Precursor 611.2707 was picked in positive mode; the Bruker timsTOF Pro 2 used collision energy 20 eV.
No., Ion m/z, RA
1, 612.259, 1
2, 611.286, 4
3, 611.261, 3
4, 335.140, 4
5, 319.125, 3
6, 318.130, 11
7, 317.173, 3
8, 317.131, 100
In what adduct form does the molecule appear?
[2M+Na]+
Neutral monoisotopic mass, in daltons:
294.1402
Molecular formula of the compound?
C15H22N2O2S
